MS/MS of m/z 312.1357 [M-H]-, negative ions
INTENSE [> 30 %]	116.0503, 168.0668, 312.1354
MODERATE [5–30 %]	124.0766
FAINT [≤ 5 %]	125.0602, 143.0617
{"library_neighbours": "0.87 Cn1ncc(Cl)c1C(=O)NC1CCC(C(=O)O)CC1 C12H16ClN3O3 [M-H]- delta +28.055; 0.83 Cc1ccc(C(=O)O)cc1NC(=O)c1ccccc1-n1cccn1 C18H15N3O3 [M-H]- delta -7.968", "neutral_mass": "313.1426", "formula": "C17H19N3O3", "precursor_ion": "C17H18N3O3-", "name": "4-(1-phenyl-1H-pyrazole-5-amido)cyclohexane-1-carboxylic acid", "smiles": "O=C(NC1CCC(C(=O)O)CC1)c1ccnn1-c1ccccc1", "instrument": "Bruker timsTOF Pro 2", "collision_energy": "stepped 20/40/60 eV", "ccs": "177.9"}
